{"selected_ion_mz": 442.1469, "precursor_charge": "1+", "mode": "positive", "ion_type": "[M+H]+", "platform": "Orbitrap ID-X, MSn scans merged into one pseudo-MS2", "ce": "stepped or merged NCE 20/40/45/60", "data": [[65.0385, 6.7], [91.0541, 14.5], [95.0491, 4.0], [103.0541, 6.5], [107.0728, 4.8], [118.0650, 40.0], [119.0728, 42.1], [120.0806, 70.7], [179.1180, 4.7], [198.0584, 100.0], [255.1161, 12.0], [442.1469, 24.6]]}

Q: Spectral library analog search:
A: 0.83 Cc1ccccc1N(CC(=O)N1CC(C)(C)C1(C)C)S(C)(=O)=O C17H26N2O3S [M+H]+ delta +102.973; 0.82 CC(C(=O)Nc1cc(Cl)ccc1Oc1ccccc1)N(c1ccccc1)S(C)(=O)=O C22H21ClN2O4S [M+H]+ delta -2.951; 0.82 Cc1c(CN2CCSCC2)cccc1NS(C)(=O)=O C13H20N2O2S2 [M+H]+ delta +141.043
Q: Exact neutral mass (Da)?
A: 441.1392
Q: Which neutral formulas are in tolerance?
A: C19H27N3O5S2 (+0.9 ppm), C14H28ClF4N5S2 (-3.3 ppm), C17H24N5O7P (-3.9 ppm); 113 CHNOPSFCl formulas within 5 ppm
Q: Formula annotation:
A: C19H27N3O5S2
Q: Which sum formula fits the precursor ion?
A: C19H28N3O5S2+
Q: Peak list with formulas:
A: 198.0584 C9H12NO2S+; 120.0806 C8H10N+; 119.0728 C8H9N+; 118.0650 C8H8N+; 91.0541 C7H7+
Q: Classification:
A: Benzenoids > Benzene and substituted derivatives > Sulfanilides
Q: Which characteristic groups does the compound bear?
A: tertiary amine, aniline nitrogen, sulfonamide, benzene ring
Q: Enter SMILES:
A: CN(CCOc1ccc(NS(C)(=O)=O)cc1)CCc1ccc(NS(C)(=O)=O)cc1
Q: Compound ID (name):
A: Dofetilide
